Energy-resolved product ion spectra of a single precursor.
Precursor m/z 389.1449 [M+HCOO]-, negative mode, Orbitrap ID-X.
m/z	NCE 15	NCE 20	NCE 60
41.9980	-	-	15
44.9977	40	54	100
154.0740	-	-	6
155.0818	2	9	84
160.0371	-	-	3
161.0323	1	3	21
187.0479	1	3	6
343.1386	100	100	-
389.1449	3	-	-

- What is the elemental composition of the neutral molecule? C15H19F3N4O2
- Structure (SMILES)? CC(C)CNC(=O)N1CCN(c2ccnc(C(F)(F)F)c2)C(=O)C1
